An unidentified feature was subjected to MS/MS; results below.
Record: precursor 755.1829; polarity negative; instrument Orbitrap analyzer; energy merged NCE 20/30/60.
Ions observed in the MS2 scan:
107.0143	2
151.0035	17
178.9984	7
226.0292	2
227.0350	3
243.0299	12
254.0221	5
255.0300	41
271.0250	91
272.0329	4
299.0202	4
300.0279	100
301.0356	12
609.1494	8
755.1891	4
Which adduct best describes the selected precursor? [M-H]-. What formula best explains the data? C36H36O18. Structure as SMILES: CC1OC(Oc2c(-c3ccc(O)c(O)c3)oc3cc(O)cc(O)c3c2=O)C(OC2OC(COC(=O)C=Cc3ccc(O)cc3)C(O)C(O)C2O)C(O)C1O. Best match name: Quercetin 3-O-[2''-O-(6'''-O-p-coumaroyl)-b-D-glucopyranosyl]-a-L-rhamnopyranoside.
